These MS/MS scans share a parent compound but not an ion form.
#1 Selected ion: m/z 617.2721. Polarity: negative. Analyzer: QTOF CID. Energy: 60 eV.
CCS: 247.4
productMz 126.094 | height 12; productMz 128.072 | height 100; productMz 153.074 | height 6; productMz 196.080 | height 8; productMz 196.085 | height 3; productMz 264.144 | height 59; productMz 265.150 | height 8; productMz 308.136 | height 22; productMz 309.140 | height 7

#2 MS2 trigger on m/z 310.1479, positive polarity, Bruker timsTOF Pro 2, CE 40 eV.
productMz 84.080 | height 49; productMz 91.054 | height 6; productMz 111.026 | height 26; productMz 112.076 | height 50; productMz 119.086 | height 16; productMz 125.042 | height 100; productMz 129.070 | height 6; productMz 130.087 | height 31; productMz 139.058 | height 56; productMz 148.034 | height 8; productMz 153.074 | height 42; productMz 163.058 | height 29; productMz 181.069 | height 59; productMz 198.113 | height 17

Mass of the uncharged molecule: 309.1397 from 617.2721 as [2M-H]-, 309.1406 from 310.1479 as [M+H]+.
Formula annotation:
C16H23NO3S
Which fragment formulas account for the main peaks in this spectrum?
from the [2M-H]- precursor, 196.080 C10H14NOS-; 153.074 C9H13S-; 128.072 C6H10NO2-; 126.094 C7H12NO-
Assigned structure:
c1(C)cc(CCCC(=O)N2CCCC(C(=O)O)C2)c(C)s1
What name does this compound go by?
1-[4-(2,5-dimethylthiophen-3-yl)butanoyl]piperidine-3-carboxylic acid
